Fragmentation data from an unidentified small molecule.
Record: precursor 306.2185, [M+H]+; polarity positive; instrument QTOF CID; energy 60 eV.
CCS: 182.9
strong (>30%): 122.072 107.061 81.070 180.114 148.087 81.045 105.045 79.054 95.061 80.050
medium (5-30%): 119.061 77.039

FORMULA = C17H27N3O2
SMILES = C1(Nc2cc(C)nc(COC)n2)CCOC2(CCCCC2)C1
NAME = 2-(methoxymethyl)-6-methyl-N-{1-oxaspiro[5.5]undecan-4-yl}pyrimidin-4-amine
